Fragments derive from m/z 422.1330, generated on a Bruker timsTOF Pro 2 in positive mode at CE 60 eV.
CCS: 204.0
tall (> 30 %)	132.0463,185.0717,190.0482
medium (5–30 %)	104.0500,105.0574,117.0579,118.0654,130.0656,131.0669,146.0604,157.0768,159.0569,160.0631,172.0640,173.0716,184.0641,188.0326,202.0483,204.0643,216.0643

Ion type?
[M+H]+
Which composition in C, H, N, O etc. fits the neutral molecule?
C20H18F3N3O4
Compound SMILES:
c12ccc(NC3CCN(c4cccc(OC(F)(F)F)c4)C3=O)cc1nc(COC)o2
